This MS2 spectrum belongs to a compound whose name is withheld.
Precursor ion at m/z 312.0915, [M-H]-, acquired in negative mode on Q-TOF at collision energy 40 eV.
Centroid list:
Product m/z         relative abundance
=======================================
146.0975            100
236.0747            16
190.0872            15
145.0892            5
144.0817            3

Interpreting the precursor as [M-H]- gives M = 312.0915 + 1.0073, i.e. 313.0988 Da.
Against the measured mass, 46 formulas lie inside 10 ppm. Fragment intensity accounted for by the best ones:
C12H13F2N5O3 +0.4 ppm, 100%
C9H18Cl2FN7 +1.0 ppm, 100%
C14H19NO5S +1.2 ppm, 100%
C17H16ClN3O +1.9 ppm, 100%
C16H16N3O2P +2.4 ppm, 100%
Equal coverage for C14H19NO5S and C12H13F2N5O3 in the MS/MS; the formula we report is C14H19NO5S (+1.2 ppm, RDBE 6).
Fragment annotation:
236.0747 C12H14NO2S-, loss of C2H4O3
190.0872 C11H12NO2-, loss of C3H6O3S
146.0975 C10H12N-, loss of C4H6O5S
144.0817 C10H10N-, loss of C4H8O5S
Matched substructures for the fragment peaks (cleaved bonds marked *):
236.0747 *CCS(=O)(=O)Nc1cc2c(cc1*)CCCC2
190.0872 *Nc1cc2c(cc1C(=O)O)CCCC2
146.0975 *Nc1cc2c(cc1*)CCCC2
144.0817 *Nc1cc2c(cc1*)CCCC2
Solution: 3-(2-methoxyethanesulfonamido)-5,6,7,8-tetrahydronaphthalene-2-carboxylic acid (C14H19NO5S), SMILES COCCS(=O)(=O)Nc1cc2c(cc1C(=O)O)CCCC2.
